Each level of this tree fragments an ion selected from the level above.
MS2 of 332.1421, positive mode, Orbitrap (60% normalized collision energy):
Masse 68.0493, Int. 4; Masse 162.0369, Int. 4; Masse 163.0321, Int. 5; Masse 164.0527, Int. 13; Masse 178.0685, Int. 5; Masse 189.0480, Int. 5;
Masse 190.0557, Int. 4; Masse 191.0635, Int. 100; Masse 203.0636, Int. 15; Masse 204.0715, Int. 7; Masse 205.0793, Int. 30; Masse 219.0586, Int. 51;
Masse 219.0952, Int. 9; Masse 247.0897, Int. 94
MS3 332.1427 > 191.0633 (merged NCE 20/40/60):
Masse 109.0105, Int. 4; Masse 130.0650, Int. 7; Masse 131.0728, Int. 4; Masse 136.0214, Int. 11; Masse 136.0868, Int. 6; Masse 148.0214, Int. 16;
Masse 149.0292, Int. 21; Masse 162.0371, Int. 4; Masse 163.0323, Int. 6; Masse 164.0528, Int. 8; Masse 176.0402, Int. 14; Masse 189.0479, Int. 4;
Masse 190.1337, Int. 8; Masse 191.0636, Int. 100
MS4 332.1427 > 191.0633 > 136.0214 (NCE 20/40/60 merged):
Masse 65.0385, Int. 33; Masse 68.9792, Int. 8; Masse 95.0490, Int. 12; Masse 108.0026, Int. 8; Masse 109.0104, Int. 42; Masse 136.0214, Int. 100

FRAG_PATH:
C17H22N3O2S+ -(C7H11NO2)-> C10H11N2S+ -(C3H5N)-> C7H6NS+
Adduct	[M+H]+
Formula	C17H21N3O2S
Smiles	CCc1cccc2sc(N3CCOC(C(=O)NC4CC4)C3)nc12
Name	N-cyclopropyl-4-(4-ethyl-1,3-benzothiazol-2-yl)morpholine-2-carboxamide
